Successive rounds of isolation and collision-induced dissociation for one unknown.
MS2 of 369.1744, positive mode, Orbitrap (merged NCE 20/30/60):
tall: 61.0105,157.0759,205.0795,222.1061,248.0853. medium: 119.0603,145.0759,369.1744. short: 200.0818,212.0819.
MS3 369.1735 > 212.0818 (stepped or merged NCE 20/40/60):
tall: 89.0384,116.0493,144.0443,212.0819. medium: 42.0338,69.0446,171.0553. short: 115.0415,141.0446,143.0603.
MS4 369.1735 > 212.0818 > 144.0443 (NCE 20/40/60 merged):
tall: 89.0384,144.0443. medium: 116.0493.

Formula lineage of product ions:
C20H25N4OS+ -(C8H15NS)-> C12H10N3O+ -(C3H4N2)-> C9H6NO+
Q: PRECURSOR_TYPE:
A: [M+H]+
Q: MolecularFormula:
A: C20H24N4OS
Q: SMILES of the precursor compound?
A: CSCCC(NC(=O)NCCc1ccccc1)c1nc2ccccc2[nH]1
